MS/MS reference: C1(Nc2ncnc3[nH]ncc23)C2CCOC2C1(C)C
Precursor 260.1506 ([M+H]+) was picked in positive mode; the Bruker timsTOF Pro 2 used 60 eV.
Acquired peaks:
high [30-100%]:
91.055 [C7H7+] 109.051 119.036 [C5H3N4+] 136.063 [C5H6N5+]
mid [5-30%]:
77.039 [C6H5+] 79.055 [C6H7+] 83.050 [C5H7O+] 89.039 [C7H5+] 105.045 105.070 [C8H9+] 106.040 108.043 116.050 117.046 120.043 144.056 147.067 160.062 [C7H6N5+] 161.083 174.078 [C8H8N5+]
